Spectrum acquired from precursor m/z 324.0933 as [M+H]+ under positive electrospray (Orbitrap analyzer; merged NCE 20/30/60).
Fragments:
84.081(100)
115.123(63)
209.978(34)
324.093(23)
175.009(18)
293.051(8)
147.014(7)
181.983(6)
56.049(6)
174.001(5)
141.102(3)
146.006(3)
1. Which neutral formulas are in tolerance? C9H17ClF3N3O4 (+0.2 ppm), C15H18ClN3OS (+0.3 ppm), C11H21Cl2F2NO3 (-2.0 ppm), C13H23ClNO2PS (-4.8 ppm); 32 CHNOPSFCl formulas within 5 ppm
2. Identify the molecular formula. C15H18ClN3OS
3. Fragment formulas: 293.051 C14H14ClN2OS+; 209.978 C9H5ClNOS+; 181.983 C8H5ClNS+; 174.001 C9H4NOS+; 147.014 C8H5NS+; 115.123 C6H15N2+; 84.081 C5H10N+; 56.049 C3H6N+
4. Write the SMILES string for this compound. CNC1CCCN(C(=O)c2c[nH]cc2-c2ccc(Cl)s2)C1
